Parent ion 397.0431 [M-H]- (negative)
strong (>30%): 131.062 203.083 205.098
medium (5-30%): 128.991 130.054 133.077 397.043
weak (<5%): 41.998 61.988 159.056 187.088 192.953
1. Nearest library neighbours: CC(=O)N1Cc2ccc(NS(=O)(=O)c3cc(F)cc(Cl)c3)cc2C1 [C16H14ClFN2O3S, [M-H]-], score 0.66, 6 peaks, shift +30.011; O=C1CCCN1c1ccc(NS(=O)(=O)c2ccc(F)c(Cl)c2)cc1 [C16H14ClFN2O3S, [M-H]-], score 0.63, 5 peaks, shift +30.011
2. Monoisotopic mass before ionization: 398.0503
3. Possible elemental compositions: C17H16ClFN2O4S (+0.1 ppm), C10H15F5N4O3S2 (-0.5 ppm), C18H14N4O3S2 (-0.9 ppm), C20H12ClF5O (+1.7 ppm); 125 CHNOPSFCl formulas within 5 ppm
4. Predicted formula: C17H16ClFN2O4S
5. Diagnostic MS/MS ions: 41.998 = cyanate
6. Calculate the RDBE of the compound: 10
7. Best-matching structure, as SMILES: COCC(=O)N1CCc2c(NS(=O)(=O)c3cc(F)ccc3Cl)cccc21
8. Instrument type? Orbitrap ID-X, MSn scans merged into one pseudo-MS2
9. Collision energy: merged NCE 20/40/45/60
